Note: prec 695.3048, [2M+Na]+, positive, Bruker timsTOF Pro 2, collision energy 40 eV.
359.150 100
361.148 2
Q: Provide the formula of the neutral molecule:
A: C19H20N4O2
